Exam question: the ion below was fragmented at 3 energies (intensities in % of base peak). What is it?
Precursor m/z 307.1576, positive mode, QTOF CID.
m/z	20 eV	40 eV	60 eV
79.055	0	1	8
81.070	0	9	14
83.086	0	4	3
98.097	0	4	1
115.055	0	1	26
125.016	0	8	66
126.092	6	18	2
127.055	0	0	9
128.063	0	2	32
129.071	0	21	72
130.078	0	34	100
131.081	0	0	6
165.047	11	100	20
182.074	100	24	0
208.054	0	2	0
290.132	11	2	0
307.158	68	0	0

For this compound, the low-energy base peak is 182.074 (C10H13ClN+) and the high-energy base peak is 130.078 (C10H10+).
- What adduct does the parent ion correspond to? [M+H]+
- What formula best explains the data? C17H23ClN2O
- Resolved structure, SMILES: NC1CCCC(C(=O)N2CCCC2c2ccccc2Cl)C1
